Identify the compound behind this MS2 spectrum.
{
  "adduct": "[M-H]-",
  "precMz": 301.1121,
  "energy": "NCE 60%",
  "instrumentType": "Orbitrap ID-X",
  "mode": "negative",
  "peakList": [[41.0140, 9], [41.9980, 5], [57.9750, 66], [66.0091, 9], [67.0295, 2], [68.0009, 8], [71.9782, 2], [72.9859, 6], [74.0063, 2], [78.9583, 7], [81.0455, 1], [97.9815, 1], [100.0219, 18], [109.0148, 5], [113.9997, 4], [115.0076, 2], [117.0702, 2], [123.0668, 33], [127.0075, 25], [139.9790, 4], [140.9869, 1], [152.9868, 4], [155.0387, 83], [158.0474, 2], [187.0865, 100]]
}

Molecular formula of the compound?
C15H18N4OS
Give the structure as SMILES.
CCC(C(=O)Nc1nnc2n1CCCS2)c1ccccc1
